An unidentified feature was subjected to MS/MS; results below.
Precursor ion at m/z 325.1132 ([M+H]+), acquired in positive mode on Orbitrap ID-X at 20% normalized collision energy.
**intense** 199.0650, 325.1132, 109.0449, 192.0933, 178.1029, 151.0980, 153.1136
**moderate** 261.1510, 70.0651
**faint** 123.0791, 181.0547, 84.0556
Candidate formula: C14H17FN4O2S
Candidate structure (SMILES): C1CC(c2n[nH]c(C)n2)N(S(=O)(=O)Cc2cccc(F)c2)C1
Identify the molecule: 3-{1-[(3-FLUOROPHENYL)METHANESULFONYL]PYRROLIDIN-2-YL}-5-METHYL-4H-1,2,4-TRIAZOLE
